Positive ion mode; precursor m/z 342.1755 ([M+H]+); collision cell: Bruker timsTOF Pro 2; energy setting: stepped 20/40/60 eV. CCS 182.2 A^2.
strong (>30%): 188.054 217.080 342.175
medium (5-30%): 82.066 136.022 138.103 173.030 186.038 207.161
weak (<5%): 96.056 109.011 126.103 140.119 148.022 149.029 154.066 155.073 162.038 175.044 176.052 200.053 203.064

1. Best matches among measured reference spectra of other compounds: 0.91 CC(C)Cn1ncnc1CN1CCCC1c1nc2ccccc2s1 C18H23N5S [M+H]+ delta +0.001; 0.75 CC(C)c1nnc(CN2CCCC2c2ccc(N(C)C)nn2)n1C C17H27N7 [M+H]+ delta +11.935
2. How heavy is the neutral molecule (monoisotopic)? 341.1674
3. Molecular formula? C18H23N5S
4. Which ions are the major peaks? 217.080 C12H13N2S+, 207.161 C11H19N4+, 188.054 C11H10NS+, 186.038 C11H8NS+, 173.030 C10H7NS+, 138.103 C7H12N3+, 136.022 C7H6NS+, 82.066 C5H8N+
5. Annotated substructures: tertiary amine, benzene ring, pyrrolidine, thiazole
6. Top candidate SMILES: CCCn1c(C)nnc1CN1CCCC1c1nc2ccccc2s1
